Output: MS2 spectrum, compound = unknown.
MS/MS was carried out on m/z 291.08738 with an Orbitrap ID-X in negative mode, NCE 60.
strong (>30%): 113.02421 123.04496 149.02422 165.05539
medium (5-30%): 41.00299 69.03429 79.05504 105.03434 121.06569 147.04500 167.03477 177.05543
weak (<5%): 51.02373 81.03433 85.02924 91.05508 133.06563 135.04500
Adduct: [M-H]-
Neutral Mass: 292.0947
Precursor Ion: C15H15O6-
Fragments: 165.05539 C9H9O3-, 123.04496 C7H7O2-, 113.02421 C5H5O3-
Formula: C15H16O6
Rdbe: 8
Class: Carbonyl compounds
Np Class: Polyketides; Phloroglucinols
Groups: lactone; ketone; phenol; benzene ring
Smiles: CC(=O)c1cc(C)c(O)c(CC2=C(O)C(C)OC2=O)c1O
Name: Peniphenone D
